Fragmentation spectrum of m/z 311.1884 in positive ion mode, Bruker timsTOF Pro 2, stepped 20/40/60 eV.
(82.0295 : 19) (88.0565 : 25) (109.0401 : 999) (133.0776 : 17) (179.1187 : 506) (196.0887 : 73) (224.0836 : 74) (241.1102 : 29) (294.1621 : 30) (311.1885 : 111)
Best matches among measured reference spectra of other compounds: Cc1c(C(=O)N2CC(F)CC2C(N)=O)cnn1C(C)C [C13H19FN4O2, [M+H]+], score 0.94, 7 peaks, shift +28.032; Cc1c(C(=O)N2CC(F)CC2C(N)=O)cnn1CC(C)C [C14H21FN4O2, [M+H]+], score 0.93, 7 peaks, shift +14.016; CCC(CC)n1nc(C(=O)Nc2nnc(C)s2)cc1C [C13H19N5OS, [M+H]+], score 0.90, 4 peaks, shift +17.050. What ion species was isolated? [M+H]+. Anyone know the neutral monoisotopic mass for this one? 310.1805. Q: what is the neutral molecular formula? C15H23FN4O2. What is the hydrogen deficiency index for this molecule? 6. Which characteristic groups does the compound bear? amide, pyrrolidine, pyrazole. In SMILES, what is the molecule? CCC(CC)n1ncc(C(=O)N2CC(F)CC2C(N)=O)c1C.
